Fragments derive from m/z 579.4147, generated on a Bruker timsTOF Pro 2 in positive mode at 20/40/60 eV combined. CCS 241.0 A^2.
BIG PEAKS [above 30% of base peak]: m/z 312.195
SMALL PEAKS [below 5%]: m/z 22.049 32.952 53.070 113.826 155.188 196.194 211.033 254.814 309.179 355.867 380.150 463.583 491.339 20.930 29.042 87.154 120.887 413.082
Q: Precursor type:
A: [2M+H]+
Q: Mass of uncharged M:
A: 289.2042
Q: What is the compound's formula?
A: C18H27NO2
